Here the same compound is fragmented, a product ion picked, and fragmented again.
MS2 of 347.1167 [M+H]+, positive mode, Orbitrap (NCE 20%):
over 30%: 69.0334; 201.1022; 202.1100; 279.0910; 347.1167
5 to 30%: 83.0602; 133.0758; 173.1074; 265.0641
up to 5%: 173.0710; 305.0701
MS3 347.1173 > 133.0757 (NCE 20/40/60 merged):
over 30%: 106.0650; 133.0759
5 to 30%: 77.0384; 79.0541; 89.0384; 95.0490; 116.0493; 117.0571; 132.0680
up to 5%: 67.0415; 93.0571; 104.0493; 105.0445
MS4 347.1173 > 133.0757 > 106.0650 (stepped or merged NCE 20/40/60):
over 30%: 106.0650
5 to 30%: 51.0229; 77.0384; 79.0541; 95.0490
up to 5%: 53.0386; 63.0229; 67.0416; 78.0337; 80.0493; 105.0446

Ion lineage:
C16H19N4O3S+ -(C8H10N2O3S)-> C8H9N2+ -(CHN)-> C7H8N+
- Give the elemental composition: C16H18N4O3S
- What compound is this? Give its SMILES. Cn1cc(S(=O)(=O)Nc2ccc3c(c2)N(C(=O)C2CC2)CC3)cn1
